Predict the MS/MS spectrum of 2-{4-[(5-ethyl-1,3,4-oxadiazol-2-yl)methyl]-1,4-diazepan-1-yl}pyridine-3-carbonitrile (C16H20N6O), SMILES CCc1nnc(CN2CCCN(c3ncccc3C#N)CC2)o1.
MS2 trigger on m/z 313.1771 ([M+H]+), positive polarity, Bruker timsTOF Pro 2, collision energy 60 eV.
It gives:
big peaks (30-100%) | 103.029 [C6H3N2+]; 172.087 [C10H10N3+]
mid-size peaks (5-30%) | 105.045 [C6H5N2+]; 119.061 [C7H7N2+]; 120.057 [C6H6N3+]; 130.042; 132.057 [C7H6N3+]; 144.057 [C8H6N3+]; 145.076 [C9H9N2+]; 146.072 [C8H8N3+]; 155.061 [C10H7N2+]; 157.064
